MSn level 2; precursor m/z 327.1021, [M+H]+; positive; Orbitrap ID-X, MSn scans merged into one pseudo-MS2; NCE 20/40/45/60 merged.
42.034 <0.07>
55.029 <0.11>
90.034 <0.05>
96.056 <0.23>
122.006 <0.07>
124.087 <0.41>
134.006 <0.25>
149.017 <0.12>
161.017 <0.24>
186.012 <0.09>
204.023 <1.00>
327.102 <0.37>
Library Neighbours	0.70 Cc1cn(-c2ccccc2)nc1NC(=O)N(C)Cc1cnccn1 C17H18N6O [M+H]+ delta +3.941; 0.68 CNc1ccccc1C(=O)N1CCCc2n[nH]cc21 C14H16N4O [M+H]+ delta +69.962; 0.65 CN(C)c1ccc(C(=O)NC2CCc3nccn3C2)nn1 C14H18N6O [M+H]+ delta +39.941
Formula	C15H14N6OS
Smiles	c12ncn(Cc3nn(CC)nc3C)c(=O)c1sc1ncccc12
